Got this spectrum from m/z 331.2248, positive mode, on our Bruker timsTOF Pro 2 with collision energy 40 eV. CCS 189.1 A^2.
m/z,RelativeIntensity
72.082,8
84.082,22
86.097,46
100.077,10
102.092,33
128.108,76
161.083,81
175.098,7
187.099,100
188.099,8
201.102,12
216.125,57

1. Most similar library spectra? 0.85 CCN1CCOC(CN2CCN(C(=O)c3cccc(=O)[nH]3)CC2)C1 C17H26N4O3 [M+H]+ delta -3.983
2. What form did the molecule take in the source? [M+H]+
3. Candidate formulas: C17H26N6O (+2.2 ppm), C16H31ClN4O (-3.4 ppm), C19H35ClS (+8.2 ppm), C18H31FO4 (-9.4 ppm); 17 CHNOPSFCl formulas within 10 ppm
4. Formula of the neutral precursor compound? C17H26N6O
5. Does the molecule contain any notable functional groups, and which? tertiary amine; nitrile; piperazine; morpholine; pyrimidine
6. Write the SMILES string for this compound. CCN1CCOC(CN2CCN(c3nc(C)cc(C#N)n3)CC2)C1
